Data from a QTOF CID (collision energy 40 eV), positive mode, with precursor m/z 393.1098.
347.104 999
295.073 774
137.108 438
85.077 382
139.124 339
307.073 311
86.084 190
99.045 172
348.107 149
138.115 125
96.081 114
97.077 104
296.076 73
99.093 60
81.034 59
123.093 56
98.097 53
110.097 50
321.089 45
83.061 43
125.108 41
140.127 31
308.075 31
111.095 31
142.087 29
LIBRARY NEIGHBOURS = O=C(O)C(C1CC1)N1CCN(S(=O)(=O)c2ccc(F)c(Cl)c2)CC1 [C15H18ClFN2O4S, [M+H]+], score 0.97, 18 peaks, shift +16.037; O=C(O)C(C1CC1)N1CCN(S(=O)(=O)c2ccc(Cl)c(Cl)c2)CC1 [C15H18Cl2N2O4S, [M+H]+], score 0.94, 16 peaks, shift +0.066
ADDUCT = [M+H]+
FORMULA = C16H19F3N2O4S
SMILES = O=C(O)C(C1CC1)N1CCN(S(=O)(=O)c2cccc(C(F)(F)F)c2)CC1
